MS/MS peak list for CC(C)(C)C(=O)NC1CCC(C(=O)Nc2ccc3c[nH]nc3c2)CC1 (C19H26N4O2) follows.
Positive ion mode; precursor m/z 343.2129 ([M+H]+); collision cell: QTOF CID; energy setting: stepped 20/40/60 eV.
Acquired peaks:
INTENSE [30-100%]: m/z 134.0719 [C7H8N3+] / 126.0919 [C7H12NO+]
MODERATE [5-30%]: m/z 343.2131 [C19H27N4O2+] / 242.1303 [C14H16N3O+] / 210.1494 [C12H20NO2+] / 182.1545 [C11H20NO+] / 160.0512 [C8H6N3O+] / 132.0560 [C7H6N3+] / 107.0608 / 102.0917 [C5H12NO+] / 81.0698 [C6H9+]
FAINT [0-5%]: m/z 241.1452 [C14H17N4+] / 117.0452 [C7H5N2+] / 83.0857 [C6H11+] / 80.0494 [C5H6N+] / 79.0542 [C6H7+]
